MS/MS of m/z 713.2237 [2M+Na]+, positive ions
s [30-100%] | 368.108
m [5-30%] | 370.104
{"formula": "C14H23N3O3S2", "instrument": "Bruker timsTOF Pro 2", "collision_energy": "60 eV", "ccs": "254.2"}
